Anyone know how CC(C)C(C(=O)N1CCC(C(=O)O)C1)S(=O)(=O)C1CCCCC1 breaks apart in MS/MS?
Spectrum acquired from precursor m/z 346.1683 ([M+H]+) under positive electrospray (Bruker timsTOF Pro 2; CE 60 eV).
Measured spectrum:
>30%:
69.0336,98.0603,116.0707,182.1185,184.0969
5-30%:
70.0656,122.0961,124.0758,136.1131
<5%:
68.0502,96.0811,166.0860
Ion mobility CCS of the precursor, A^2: 175.2
